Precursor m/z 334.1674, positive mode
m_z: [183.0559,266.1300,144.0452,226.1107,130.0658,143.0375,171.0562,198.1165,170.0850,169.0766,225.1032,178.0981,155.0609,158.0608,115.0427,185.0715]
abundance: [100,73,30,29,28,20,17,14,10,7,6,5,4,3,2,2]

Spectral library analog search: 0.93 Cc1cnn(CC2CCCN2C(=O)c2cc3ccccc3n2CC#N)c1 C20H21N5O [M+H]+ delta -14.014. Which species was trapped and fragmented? [M+H]+. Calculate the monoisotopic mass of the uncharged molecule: 333.1590. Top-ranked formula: C19H19N5O. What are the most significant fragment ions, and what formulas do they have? 266.1300 C16H16N3O+; 183.0559 C11H7N2O+; 171.0562 C10H7N2O+; 144.0452 C9H6NO+; 130.0658 C9H8N+. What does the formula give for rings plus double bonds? 13. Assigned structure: N#CCn1c(C(=O)N2CCCC2Cn2cccn2)cc2ccccc21. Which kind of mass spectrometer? Bruker timsTOF Pro 2. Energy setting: 40 eV. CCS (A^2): 176.4.
